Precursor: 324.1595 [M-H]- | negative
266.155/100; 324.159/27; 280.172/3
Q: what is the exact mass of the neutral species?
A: 325.1678
Q: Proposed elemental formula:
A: C20H23NO3
Q: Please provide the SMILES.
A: c1ccccc1C1CC1CN(C)Cc1ccc(OCC(=O)O)cc1
Q: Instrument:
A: Bruker timsTOF Pro 2
Q: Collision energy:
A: 20 eV
Q: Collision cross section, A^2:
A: 208.3
